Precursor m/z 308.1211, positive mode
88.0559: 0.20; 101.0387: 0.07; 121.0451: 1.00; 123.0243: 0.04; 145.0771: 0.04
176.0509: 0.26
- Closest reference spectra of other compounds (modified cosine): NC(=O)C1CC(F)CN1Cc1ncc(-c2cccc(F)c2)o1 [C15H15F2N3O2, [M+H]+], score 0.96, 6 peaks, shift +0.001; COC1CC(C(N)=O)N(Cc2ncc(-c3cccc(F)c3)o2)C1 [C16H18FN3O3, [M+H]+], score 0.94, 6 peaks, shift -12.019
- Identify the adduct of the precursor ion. [M+H]+
- Formula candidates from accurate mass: C12H16F3N3O3 (-1.8 ppm), C15H15F2N3O2 (+1.9 ppm), C11H21ClF3NO3 (-7.8 ppm); 39 CHNOPSFCl formulas within 10 ppm
- Candidate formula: C15H15F2N3O2
- For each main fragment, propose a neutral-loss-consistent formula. 176.0509 C10H7FNO+, 145.0771 C6H10FN2O+, 88.0559 C4H7FN+
- Proposed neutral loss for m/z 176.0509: C5H9FN2O
- Which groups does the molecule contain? amide, tertiary amine, benzene ring, pyrrolidine, aryl fluoride
- Which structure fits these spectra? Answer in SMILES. NC(=O)C1CC(F)CN1Cc1ncc(-c2ccccc2F)o1
- Which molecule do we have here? (2S,4R)-4-fluoro-1-{[5-(2-fluorophenyl)-1,3-oxazol-2-yl]methyl}pyrrolidine-2-carboxamide
- MS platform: Bruker timsTOF Pro 2
- Energy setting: 40 eV
- CCS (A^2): 168.2
